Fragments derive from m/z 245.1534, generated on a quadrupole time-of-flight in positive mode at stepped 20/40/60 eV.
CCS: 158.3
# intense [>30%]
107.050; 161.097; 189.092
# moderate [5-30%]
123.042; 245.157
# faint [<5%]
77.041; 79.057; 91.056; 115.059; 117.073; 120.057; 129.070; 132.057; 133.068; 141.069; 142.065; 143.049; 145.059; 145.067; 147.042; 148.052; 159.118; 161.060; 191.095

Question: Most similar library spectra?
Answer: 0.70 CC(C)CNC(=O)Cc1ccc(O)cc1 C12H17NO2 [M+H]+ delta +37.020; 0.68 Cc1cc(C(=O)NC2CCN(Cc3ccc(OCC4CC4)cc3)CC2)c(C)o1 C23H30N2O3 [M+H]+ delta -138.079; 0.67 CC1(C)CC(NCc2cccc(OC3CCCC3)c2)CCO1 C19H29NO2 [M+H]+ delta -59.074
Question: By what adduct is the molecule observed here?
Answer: [M+H-H2O]+
Question: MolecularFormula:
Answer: C16H22O3
Question: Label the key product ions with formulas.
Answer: 189.092 C12H13O2+; 161.097 C11H13O+; 143.049 C10H7O+; 120.057 C8H8O+; 107.050 C7H7O+
Question: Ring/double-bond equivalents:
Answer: 6
Question: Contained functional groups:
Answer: carboxylic acid, benzene ring
Question: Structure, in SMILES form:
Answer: CC(C)COc1ccc(C2(C(=O)O)CCCC2)cc1
Question: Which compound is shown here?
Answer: 1-[4-(2-methylpropoxy)phenyl]cyclopentane-1-carboxylic acid
